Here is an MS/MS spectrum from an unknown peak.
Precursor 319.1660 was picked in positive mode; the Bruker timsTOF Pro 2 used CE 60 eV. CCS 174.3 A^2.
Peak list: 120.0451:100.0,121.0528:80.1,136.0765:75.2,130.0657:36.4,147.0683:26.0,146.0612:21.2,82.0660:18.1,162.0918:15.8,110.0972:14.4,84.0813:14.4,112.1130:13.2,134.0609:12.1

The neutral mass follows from [M+H]+ as 319.1660 - 1.0073 = 318.1587 Da.
Elemental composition C17H22N2O4 (+2.4 ppm, RDBE 8), picked from 33 formulas within 10 ppm.
Reading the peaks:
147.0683 C9H9NO+, loss of C8H14NO3
136.0765 C8H10NO+, loss of C9H13NO3
130.0657 C9H8N+, loss of C8H15NO4
121.0528 C7H7NO+, loss of C10H16NO3
120.0451 C7H6NO+, loss of C10H17NO3
Structure: COc1ccccc1N1CCC(N2CCCCC2C(=O)O)C1=O (C17H22N2O4).
